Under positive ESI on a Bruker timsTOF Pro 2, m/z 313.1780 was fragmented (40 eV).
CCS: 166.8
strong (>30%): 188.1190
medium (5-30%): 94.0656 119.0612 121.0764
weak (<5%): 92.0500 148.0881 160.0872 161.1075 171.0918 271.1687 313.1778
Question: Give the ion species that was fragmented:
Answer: [M+H]+
Question: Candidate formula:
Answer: C16H20N6O
Question: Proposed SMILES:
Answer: CC(=O)Nc1ccn(C2CCN(c3ccnc(C4CC4)n3)C2)n1
